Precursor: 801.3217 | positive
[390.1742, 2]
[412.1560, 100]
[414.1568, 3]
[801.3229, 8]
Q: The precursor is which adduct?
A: [2M+Na]+
Q: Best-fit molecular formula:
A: C21H27NO4S
Q: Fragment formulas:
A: 412.1560 C21H27NNaO4S+
Q: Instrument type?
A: Bruker timsTOF Pro 2
Q: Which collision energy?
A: 20 eV
Q: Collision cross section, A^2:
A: 278.8
